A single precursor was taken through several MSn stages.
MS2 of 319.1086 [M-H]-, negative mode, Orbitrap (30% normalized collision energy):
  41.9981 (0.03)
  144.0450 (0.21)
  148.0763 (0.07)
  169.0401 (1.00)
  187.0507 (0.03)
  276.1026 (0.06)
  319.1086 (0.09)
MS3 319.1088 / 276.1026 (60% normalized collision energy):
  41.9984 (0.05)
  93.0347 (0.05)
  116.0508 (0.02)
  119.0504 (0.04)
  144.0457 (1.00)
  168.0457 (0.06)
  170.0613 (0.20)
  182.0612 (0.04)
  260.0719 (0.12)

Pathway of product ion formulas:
C19H15N2O3-, minus CHNO gives C18H14NO2-
{"formula": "C19H16N2O3", "smiles": "CC1Oc2ccccc2C1NC(=O)c1c[nH]c(=O)c2ccccc12"}
